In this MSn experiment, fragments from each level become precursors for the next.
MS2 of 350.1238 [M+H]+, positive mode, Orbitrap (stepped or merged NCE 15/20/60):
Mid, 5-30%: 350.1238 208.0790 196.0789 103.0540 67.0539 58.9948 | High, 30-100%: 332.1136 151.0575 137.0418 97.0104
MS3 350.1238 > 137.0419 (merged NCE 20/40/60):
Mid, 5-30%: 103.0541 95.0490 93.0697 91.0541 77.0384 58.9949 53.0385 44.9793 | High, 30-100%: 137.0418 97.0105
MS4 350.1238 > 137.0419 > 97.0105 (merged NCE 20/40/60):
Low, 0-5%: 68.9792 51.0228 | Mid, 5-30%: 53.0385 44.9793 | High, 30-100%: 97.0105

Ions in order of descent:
C18H24NO2S2+ -(C10H15NO2S)-> C8H9S+ -(C3H4)-> C5H5S+
FORMULA: C18H23NO2S2
NAME: N-{2-hydroxy-2-[(thiophen-3-yl)methyl]propyl}-1-(thiophen-2-yl)cyclopentane-1-carboxamide
SMILES: CC(O)(CNC(=O)C1(c2cccs2)CCCC1)Cc1ccsc1
